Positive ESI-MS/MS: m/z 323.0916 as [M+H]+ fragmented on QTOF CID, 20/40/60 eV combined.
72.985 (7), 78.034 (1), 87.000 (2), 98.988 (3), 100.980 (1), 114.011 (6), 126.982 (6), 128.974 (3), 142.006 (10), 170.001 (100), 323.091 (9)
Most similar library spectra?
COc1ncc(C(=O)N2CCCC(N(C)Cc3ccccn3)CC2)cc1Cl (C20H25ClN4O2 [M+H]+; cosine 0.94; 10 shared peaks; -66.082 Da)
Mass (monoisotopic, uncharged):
322.0833
Top-ranked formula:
C14H15ClN4O3
Fragment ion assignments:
170.001 C7H5ClNO2+; 142.006 C6H5ClNO+; 114.011 C5H5ClN+; 98.988 C4H2ClN+
Inferred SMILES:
COc1ncc(C(=O)N2CCC(c3nc(C)no3)C2)cc1Cl
